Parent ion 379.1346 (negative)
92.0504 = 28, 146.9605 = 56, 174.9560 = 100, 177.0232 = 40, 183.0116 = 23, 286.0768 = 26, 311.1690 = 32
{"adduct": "[M-H]-", "candidate_formulas": "C19H20N6OS (-0.1 ppm), C20H26Cl2N2O (-0.9 ppm), C18H22ClFN4O2 (+0.9 ppm), C12H23F3N2O8 (+3.2 ppm); 59 CHNOPSFCl formulas within 5 ppm", "formula": "C19H20N6OS", "fragments": "286.0768 C13H12N5OS-; 177.0232 C7H5N4S-; 92.0504 C6H6N-", "smiles": "O=C(CN1CCN(c2ccnc(-c3nccs3)n2)CC1)Nc1ccccc1", "instrument": "Orbitrap ID-X", "collision_energy": "NCE 20/30/60 merged"}
